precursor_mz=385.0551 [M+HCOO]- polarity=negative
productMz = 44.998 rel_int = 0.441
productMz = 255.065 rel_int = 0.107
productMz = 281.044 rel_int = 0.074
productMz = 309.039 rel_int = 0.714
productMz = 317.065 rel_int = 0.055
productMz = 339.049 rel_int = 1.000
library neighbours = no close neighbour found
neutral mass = 340.0583
candidate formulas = C10H15F2N4O3PS (-0.5 ppm), C7H13F4N4O5P (+2.7 ppm), C19H11ClF2N2 (-2.9 ppm), C18H12O7 (-4.1 ppm), C14H8F4N4O2 (-4.2 ppm); 61 CHNOPSFCl formulas within 5 ppm
formula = C18H12O7
precursor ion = C19H13O9-
name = Austocystin I
smiles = c12cc3c(c(OC)c1c(=O)c1c(O)cccc1o2)C1(O)C=COC1O3
instrument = Orbitrap ID-X
collision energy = 30% (normalized)
